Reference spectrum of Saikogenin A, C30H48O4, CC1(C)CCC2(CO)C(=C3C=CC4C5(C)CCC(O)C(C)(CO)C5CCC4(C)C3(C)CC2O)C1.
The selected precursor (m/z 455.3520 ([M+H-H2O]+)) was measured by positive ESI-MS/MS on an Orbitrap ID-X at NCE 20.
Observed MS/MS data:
30-100%: 318.0676,455.3525 | 5-30%: 193.1584,437.3439
